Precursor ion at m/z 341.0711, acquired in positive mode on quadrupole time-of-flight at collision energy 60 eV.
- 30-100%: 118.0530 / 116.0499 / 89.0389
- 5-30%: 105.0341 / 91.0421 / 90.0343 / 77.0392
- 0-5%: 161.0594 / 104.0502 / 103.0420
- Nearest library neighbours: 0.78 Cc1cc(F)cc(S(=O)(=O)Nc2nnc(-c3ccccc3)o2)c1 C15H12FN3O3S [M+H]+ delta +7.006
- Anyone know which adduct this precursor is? [M+H]+
- Monoisotopic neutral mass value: 340.0630
- Candidate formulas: C14H19Cl2FO4 (-1.8 ppm), C16H12N4O3S (+2.4 ppm), C11H18FN2O5PS (-5.8 ppm), C13H16N4O3S2 (-7.5 ppm); 117 CHNOPSFCl formulas within 10 ppm
- Based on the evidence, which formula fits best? C16H12N4O3S
- Propose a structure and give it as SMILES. o1c(NS(=O)(=O)c2ccc(C#N)cc2C)nnc1-c1ccccc1
